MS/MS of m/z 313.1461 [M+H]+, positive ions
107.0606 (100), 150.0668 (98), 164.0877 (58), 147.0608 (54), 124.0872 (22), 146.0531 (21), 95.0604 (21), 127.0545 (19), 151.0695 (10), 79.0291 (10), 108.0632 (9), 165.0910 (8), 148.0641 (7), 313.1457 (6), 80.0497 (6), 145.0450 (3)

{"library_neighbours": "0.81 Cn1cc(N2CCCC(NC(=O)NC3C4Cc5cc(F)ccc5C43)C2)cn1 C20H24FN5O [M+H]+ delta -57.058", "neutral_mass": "312.1386", "formula": "C17H17FN4O", "fragments": "164.0877 C10H11FN+, 150.0668 C7H8N3O+, 147.0608 C10H8F+, 146.0531 C10H7F+, 127.0545 C10H7+, 124.0872 C6H10N3+, 107.0606 C6H7N2+, 95.0604 C5H7N2+", "groups": "urea; benzene ring; aryl fluoride", "smiles": "O=C(NCCc1cnccn1)NC1C2Cc3cc(F)ccc3C21", "instrument": "Bruker timsTOF Pro 2", "collision_energy": "20/40/60 eV combined", "ccs": "176.8"}
